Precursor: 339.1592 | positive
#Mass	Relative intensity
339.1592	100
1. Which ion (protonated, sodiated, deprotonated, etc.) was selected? [M+H]+
2. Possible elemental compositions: C12H24FN4O4P (0.0 ppm), C19H24F2OS (+1.0 ppm), C14H22N6O2S (-1.7 ppm), C8H21F3N6O5 (-1.9 ppm), C15H28Cl2N2O2 (-2.5 ppm); 26 CHNOPSFCl formulas within 5 ppm
3. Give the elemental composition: C14H22N6O2S
4. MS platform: Orbitrap ID-X
5. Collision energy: NCE 20%
